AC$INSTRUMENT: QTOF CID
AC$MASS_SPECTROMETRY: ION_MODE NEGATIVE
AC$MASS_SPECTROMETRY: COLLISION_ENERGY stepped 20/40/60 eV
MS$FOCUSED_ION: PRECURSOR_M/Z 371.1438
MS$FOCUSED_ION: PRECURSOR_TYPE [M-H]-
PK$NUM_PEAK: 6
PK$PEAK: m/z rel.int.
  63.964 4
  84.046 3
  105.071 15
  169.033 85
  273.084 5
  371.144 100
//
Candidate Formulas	C20H24N2O3S (+0.8 ppm), C19H27Cl2FN2 (-6.6 ppm), C15H30FO5PS (-6.7 ppm); 95 CHNOPSFCl formulas within 10 ppm
Formula	C20H24N2O3S
Smiles	Cc1ccc(C)c(S(=O)(=O)NC(CN2CCCC2=O)c2ccccc2)c1
Name	2,5-dimethyl-N-[2-(2-oxopyrrolidin-1-yl)-1-phenylethyl]benzene-1-sulfonamide
